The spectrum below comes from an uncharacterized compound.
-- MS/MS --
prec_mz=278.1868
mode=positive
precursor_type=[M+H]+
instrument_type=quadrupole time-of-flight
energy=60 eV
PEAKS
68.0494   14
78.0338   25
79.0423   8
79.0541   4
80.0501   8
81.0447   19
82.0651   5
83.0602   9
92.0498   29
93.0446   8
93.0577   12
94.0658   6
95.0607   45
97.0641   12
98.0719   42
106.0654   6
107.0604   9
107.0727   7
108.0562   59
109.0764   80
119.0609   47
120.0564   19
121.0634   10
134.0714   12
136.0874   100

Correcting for [M+H]+, the parent compound comes out at 278.1868 - 1.0073 = 277.1795 Da.
For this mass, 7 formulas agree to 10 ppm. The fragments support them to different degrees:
C8H23N9S -0.7 ppm, 46%
C15H23N3O2 +1.8 ppm, 100%
C8H20FN9O +7.4 ppm, 47%
C15H23N3O2 was retained as the molecular formula: +1.8 ppm, RDBE 6, best fragment agreement.
Working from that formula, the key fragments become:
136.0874 C7H10N3+, loss of C8H14O2
119.0609 C7H7N2+, loss of C8H17NO2
109.0764 C6H9N2+, loss of C9H15NO2
108.0562 C5H6N3+, loss of C10H18O2
95.0607 C5H7N2+, loss of C10H17NO2
Our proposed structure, O=C(Nc1cc(C)n(C2CCCCC2)n1)C1CC1OC, matches the formula C15H23N3O2.
